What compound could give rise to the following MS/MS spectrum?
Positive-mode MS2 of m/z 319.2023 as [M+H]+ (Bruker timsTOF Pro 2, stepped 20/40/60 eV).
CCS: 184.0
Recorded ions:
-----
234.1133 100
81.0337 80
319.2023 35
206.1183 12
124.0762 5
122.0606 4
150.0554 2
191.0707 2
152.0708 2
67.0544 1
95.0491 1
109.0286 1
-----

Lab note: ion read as [M+H]+, so M = 319.2023 - 1.0073 = 318.1950 Da.
Formula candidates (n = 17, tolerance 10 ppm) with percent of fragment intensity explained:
C18H26N2O3 +2.1 ppm, 99%
C16H28F2N2S +2.8 ppm, 49%
C11H23FN8O2 +7.0 ppm, 51%
C18H26N2O3 was retained as the molecular formula: +2.1 ppm, RDBE 7, best fragment agreement.
Breaking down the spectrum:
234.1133 C13H16NO3+, loss of piperidine (C5H11N)
206.1183 C12H16NO2+, loss of C6H11NO
124.0762 C7H10NO+, loss of C11H17NO2
122.0606 C7H8NO+, loss of C11H19NO2
81.0337 C5H5O+, loss of C13H22N2O2
Substructures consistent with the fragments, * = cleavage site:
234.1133 *Cc1ccc(C(=O)N2CCOC3CCCC32)o1
124.0762 *N1CCOC2CCCC21
81.0337 *Cc1ccc(*)o1
The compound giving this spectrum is rac-1-({5-[(4aR,7aS)-octahydrocyclopenta[b][1,4]oxazine-4-carbonyl]furan-2-yl}methyl)piperidine, C18H26N2O3, SMILES O=C(c1ccc(CN2CCCCC2)o1)N1CCOC2CCCC21.
